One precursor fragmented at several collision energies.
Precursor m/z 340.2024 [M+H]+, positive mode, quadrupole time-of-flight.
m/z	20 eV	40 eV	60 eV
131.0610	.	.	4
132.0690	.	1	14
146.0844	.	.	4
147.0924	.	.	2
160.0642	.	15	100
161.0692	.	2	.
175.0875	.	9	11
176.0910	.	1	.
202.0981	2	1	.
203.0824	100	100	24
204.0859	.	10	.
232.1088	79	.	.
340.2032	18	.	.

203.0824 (C11H11N2O2+) dominates at low energy and 160.0642 (C9H8N2O+) at high energy.
Deduce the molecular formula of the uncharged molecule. C20H25N3O2
Give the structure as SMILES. CC1C(=O)Nc2cc(C(=O)N3CC(C4CC4)C3C3CC3)ccc2N1C
